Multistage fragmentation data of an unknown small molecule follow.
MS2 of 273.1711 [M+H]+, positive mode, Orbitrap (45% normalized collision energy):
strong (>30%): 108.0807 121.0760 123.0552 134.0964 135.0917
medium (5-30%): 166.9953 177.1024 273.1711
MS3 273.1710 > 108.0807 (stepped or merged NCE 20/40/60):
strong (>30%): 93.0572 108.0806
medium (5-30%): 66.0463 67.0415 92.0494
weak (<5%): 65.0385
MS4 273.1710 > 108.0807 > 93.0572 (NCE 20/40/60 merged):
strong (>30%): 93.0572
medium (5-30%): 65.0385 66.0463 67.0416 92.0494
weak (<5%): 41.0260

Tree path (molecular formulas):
C15H21N4O+ -(C8H11N3O)-> C7H10N+ -(CH3)-> C6H7N+
FORMULA	C15H20N4O
SMILES	CCc1cnccc1C(C)NC(=O)c1cc(C)nn1C
